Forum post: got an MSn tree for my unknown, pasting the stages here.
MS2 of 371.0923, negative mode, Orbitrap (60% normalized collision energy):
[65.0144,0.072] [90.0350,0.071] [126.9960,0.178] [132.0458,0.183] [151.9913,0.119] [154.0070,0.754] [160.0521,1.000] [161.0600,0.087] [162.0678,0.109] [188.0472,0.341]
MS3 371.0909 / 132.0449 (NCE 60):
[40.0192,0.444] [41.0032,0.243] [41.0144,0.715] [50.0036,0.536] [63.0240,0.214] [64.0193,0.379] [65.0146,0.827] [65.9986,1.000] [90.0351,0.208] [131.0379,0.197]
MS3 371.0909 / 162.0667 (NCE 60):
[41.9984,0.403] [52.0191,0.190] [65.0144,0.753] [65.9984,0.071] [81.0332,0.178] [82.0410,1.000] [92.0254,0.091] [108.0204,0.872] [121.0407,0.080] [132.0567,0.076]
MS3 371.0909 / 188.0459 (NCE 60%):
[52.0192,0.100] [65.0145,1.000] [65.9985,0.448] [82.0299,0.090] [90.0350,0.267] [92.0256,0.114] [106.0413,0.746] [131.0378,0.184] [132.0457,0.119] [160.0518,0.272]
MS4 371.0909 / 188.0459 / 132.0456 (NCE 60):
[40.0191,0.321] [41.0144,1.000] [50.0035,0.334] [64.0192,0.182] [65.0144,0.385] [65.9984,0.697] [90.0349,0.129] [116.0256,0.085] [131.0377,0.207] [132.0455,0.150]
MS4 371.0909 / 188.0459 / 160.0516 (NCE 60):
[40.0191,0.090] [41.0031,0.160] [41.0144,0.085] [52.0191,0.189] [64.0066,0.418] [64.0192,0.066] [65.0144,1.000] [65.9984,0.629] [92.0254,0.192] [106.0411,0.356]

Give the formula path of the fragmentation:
C18H16ClN4O3-, minus C10H10ClN3O2 gives C8H6NO-
C18H16ClN4O3-, minus C10H8ClNO2 gives C8H8N3O-
C18H16ClN4O3-, minus C9H10ClNO gives C9H6N3O2-, minus CN2O gives C8H6NO-
C18H16ClN4O3-, minus C9H10ClNO gives C9H6N3O2-, minus CO gives C8H6N3O-
Question: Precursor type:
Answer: [M-H]-
Question: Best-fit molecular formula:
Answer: C18H17ClN4O3
Question: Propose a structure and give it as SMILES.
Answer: Cc1nc2cc[nH]n2c(=O)c1CC(=O)NC1CCOc2c(Cl)cccc21
